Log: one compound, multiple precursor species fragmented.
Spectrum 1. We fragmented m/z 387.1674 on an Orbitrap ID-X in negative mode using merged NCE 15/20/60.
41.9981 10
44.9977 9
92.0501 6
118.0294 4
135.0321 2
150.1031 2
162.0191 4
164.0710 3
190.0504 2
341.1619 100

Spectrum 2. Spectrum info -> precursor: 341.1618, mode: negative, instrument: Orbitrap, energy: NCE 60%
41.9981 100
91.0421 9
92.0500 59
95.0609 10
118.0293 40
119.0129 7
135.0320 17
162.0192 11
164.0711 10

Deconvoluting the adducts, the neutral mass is 342.1692 from 387.1674 as [M+HCOO]-, 342.1691 from 341.1618 as [M-H]-.
formula	C18H22N4O3
fragments	from the [M-H]- precursor, 164.0711 C9H10NO2-; 162.0192 C8H4NO3-; 118.0293 C7H4NO-; 92.0500 C6H6N-; 41.9981 CNO-
smiles	CCOC(=O)c1ccc(NC(=O)N2CCC(c3cnn(C)c3)C2)cc1
